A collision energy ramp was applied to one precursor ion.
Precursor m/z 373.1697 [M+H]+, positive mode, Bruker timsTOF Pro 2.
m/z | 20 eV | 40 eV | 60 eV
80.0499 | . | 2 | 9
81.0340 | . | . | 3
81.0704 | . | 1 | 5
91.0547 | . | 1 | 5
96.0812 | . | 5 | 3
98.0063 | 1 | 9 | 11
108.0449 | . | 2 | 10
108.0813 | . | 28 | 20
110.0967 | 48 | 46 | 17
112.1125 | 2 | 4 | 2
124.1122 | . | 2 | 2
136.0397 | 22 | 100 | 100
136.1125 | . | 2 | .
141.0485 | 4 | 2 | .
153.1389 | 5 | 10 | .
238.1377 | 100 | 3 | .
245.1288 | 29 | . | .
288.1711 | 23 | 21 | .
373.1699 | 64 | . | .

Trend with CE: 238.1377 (C12H20N3S+) dominant early, 136.0397 (C7H6NO2+) dominant late.
{"fragments": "288.1711 C16H22N3O2+; 245.1288 C14H17N2O2+; 238.1377 C12H20N3S+; 153.1389 C9H17N2+; 136.0397 C7H6NO2+; 110.0967 C7H12N+; 108.0813 C7H10N+; 98.0063 C4H4NS+", "formula": "C19H24N4O2S", "smiles": "Cc1cc(=O)[nH]cc1C(=O)N1CCC2(CC1)CC2N(C)Cc1nccs1"}
